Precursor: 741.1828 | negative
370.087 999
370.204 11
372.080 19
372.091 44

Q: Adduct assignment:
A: [2M-H]-
Q: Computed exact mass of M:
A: 371.0940
Q: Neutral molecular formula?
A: C18H17N3O4S
Q: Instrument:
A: Bruker timsTOF Pro 2
Q: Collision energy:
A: 20 eV
Q: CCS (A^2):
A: 249.4
